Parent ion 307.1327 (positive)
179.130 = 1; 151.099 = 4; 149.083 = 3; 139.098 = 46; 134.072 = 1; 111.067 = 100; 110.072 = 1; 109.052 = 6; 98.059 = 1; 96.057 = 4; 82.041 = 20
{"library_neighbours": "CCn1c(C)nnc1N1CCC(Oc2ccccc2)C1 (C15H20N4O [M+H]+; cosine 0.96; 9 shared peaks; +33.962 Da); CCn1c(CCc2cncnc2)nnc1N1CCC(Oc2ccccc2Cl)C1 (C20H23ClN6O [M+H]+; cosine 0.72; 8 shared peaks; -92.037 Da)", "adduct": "[M+H]+", "formula": "C15H19ClN4O", "precursor_ion": "C15H20ClN4O+", "fragments": "139.098 C6H11N4+, 111.067 C4H7N4+, 109.052 C4H5N4+, 96.057 C4H6N3+, 82.041 C3H4N3+", "smiles": "c1(OC2CCN(c3nnc(C)n3CC)C2)ccccc1Cl", "instrument": "Bruker timsTOF Pro 2", "collision_energy": "60 eV", "ccs": "166.3"}
